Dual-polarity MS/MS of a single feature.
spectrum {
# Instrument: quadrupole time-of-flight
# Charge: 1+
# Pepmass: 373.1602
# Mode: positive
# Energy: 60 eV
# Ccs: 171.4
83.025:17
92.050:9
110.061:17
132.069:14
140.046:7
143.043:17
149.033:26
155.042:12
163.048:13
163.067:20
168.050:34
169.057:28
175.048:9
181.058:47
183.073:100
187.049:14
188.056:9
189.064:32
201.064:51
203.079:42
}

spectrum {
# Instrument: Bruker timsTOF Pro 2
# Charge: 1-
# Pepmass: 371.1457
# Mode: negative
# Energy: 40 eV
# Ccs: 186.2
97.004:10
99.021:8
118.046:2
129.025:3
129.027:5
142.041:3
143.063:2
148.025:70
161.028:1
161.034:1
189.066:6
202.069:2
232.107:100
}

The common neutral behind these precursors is 372.1529 from 373.1602 as [M+H]+, 372.1530 from 371.1457 as [M-H]-.
- Molecular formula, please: C15H19F3N6O2
- Assign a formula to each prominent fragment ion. from the [M+H]+ precursor, 203.079 C9H10F3N2+; 201.064 C9H8F3N2+; 189.064 C8H8F3N2+; 181.058 C9H7F2N2+; 169.057 C8H7F2N2+
- Proposed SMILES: Cc1noc(CNC(=O)N(C)CC2CCc3nc(C(F)(F)F)cn3C2)n1
